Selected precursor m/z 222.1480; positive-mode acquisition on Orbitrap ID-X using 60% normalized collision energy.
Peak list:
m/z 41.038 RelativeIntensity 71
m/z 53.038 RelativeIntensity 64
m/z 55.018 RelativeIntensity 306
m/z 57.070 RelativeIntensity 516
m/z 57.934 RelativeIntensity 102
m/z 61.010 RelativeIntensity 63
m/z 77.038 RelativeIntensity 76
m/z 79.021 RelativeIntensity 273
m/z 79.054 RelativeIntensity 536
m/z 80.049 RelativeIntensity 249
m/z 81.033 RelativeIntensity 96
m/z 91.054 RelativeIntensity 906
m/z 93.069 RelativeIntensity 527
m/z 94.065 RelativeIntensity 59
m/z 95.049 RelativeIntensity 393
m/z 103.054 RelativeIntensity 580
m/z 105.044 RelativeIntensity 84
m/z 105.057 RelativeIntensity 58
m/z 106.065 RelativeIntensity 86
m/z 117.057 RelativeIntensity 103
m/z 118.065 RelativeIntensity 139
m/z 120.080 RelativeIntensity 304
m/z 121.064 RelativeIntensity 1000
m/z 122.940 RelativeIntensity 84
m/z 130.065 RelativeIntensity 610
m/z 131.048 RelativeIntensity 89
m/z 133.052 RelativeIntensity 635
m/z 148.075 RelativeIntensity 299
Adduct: [M+H-H2O]+
Formula: C13H21NO3
Name: Salbutamol
Smiles: CC(C)(C)NCC(O)c1ccc(O)c(CO)c1
